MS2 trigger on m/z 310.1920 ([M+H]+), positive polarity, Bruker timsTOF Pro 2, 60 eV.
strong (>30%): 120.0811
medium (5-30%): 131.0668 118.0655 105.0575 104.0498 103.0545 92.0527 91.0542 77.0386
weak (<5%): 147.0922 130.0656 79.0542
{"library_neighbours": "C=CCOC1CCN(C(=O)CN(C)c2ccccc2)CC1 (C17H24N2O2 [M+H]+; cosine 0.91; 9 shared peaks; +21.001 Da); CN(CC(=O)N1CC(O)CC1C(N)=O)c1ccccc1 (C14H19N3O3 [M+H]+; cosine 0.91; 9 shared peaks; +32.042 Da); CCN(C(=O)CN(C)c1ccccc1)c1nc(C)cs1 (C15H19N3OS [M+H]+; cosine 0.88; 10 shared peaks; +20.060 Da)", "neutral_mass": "309.1841", "candidate_formulas": "C19H23N3O (+2.0 ppm), C11H27N5O3S (+4.1 ppm), C13H25F2N3O3 (-5.4 ppm), C14H23F4N3 (+6.2 ppm), C12H20FN9 (+7.0 ppm); 16 CHNOPSFCl formulas within 10 ppm", "formula": "C19H23N3O", "precursor_ion": "C19H24N3O+", "groups": "alcohol, aniline nitrogen, benzene ring, imidazole", "smiles": "Cc1cc2ncn(CC(O)CN(C)c3ccccc3)c2cc1C"}
